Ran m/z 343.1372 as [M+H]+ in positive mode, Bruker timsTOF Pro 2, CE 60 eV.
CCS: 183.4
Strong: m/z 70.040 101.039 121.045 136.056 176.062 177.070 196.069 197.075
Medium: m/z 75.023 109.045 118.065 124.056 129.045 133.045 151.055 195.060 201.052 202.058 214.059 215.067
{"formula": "C18H16F2N4O", "name": "N-[1,2-bis(3-fluorophenyl)ethyl]-2-(1H-1,2,4-triazol-1-yl)acetamide", "smiles": "O=C(Cn1cncn1)NC(Cc1cccc(F)c1)c1cccc(F)c1"}
